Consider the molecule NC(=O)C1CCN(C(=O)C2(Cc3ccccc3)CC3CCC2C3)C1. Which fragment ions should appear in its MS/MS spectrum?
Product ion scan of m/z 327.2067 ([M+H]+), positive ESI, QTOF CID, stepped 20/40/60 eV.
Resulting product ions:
79.055;0.028
81.071;0.093
91.055;0.227
105.071;0.028
115.055;0.028
117.071;0.193
128.063;0.033
129.071;0.055
143.086;0.144
185.134;1.000
213.128;0.035
327.207;0.086
